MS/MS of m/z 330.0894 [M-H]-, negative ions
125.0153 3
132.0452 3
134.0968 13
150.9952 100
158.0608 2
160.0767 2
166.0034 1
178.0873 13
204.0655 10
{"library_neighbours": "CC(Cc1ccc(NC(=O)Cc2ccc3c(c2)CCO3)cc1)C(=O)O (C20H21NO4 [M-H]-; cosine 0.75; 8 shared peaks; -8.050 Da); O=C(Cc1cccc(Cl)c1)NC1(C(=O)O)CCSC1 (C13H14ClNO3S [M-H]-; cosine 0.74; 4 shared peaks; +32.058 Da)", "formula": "C18H18ClNO3", "smiles": "CC(Cc1ccc(NC(=O)Cc2ccc(Cl)cc2)cc1)C(=O)O", "name": "3-{4-[2-(4-chlorophenyl)acetamido]phenyl}-2-methylpropanoic acid", "instrument": "Bruker timsTOF Pro 2", "collision_energy": "40 eV", "ccs": "191.4"}
